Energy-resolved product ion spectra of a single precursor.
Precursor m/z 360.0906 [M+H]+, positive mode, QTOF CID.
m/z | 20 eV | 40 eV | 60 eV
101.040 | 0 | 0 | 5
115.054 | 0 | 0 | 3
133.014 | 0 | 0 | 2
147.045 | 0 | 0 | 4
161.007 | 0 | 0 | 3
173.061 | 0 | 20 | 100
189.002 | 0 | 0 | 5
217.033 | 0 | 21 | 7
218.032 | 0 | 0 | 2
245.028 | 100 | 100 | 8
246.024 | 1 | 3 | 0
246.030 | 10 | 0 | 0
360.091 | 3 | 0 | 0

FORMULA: C18H17NO5S
SMILES: O=C(O)C1CCCN1C(=O)c1ccc(-c2ccc3c(c2)OCCO3)s1
